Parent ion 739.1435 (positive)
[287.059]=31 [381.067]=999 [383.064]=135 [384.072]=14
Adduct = [2M+Na]+
Neutral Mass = 358.0769
Formula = C13H18N4O4S2
Instrument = Bruker timsTOF Pro 2
Collision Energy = stepped 20/40/60 eV
Ccs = 241.7
